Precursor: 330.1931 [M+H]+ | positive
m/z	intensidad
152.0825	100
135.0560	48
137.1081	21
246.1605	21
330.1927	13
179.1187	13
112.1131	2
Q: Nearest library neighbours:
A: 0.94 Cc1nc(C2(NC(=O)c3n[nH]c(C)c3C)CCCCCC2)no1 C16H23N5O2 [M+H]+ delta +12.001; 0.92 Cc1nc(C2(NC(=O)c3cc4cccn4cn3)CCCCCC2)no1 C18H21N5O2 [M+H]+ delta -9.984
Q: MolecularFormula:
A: C17H23N5O2
Q: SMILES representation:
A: Cc1nc(C2(NC(=O)c3n[nH]c4c3CCC4)CCCCCC2)no1
Q: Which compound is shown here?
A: N-[1-(5-methyl-1,2,4-oxadiazol-3-yl)cycloheptyl]-1H,4H,5H,6H-cyclopenta[c]pyrazole-3-carboxamide
Q: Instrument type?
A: Bruker timsTOF Pro 2
Q: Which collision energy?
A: 20 eV
Q: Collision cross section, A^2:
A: 180.9
